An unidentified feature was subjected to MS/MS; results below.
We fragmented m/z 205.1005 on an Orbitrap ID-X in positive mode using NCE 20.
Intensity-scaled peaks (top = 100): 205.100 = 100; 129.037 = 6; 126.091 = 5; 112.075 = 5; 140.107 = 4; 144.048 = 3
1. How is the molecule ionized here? [M+H]+
2. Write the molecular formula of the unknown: C8H16N2O2S
3. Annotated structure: N=S1(=O)CCC2(CC1)CNCCO2
